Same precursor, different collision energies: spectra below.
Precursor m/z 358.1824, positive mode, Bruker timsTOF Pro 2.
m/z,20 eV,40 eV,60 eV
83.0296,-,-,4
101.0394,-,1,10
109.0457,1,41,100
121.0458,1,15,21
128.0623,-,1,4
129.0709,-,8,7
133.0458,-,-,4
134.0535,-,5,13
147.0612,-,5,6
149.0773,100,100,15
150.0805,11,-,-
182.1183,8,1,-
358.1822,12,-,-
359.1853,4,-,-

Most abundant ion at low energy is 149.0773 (C10H10F+); at high energy it is 109.0457 (C7H6F+).
Adduct	[M+H]+
Fragments	149.0773 C10H10F+, 134.0535 C9H7F+, 121.0458 C8H6F+, 109.0457 C7H6F+
Formula	C21H24FNO3
Smiles	CCOc1ccc(OCC)c(NC(=O)C2(c3cccc(F)c3)CCC2)c1
